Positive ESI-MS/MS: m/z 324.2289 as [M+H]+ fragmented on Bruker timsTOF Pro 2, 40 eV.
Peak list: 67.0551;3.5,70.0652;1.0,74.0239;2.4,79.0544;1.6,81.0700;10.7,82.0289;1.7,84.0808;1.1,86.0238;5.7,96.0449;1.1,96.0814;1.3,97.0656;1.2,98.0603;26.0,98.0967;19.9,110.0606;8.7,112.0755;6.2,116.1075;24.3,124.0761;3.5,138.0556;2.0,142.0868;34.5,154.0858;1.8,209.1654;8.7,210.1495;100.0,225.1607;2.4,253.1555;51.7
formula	C17H29N3O3
smiles	N1(C(=O)C2CCN(C(=O)N3CCCC3)CC2)CC(O)C(CC)C1
